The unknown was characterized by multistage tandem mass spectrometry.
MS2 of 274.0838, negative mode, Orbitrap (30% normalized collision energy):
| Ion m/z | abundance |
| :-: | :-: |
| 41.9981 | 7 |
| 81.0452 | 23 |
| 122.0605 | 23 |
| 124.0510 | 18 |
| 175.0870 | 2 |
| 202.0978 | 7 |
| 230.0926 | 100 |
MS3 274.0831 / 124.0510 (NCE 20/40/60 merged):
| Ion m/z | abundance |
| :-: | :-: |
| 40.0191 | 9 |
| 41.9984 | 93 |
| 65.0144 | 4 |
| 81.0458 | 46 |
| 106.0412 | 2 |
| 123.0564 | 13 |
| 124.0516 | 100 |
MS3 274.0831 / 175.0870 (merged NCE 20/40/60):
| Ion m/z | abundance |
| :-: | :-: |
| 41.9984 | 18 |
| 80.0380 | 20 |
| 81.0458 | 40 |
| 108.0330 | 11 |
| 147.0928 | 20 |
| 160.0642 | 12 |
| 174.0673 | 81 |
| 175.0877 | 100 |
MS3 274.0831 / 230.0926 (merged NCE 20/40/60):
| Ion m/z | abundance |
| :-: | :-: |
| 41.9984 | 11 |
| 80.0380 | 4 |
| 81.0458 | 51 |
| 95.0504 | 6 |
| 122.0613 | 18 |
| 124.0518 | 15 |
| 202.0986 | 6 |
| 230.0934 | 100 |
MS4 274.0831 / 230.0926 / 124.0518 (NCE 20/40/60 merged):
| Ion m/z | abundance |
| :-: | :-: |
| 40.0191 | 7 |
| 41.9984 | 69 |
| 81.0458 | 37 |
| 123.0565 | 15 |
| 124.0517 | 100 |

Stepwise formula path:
C13H12N3O4-, minus C8H6O3 gives C5H6N3O-
C13H12N3O4-, minus CO2 gives C12H12N3O2-, minus C7H6O gives C5H6N3O-
ADDUCT	[M-H]-
FORMULA	C13H13N3O4
SMILES	Cc1ncc(C(=O)N2CCc3occc3C2C(=O)O)[nH]1
NAME	5-(2-methyl-1H-imidazole-4-carbonyl)-4H,5H,6H,7H-furo[3,2-c]pyridine-4-carboxylic acid
